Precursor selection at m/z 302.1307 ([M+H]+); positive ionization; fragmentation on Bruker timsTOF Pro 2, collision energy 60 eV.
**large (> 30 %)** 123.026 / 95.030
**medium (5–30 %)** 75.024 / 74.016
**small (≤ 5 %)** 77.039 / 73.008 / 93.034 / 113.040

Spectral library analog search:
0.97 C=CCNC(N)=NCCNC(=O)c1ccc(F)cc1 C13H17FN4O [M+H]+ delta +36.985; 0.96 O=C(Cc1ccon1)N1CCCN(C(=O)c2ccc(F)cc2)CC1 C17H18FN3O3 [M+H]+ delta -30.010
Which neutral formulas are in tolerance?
C16H16FN3O2 (+2.6 ppm), C11H17ClFN7 (+5.4 ppm), C19H15N3O (+6.3 ppm), C11H19N5O3S (+8.5 ppm); 32 CHNOPSFCl formulas within 10 ppm
Write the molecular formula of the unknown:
C16H16FN3O2
Annotated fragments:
123.026 C7H4FO+; 95.030 C6H4F+
Deduced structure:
n1nc(C23CCC2CCN3C(=O)c2ccccc2F)oc1C
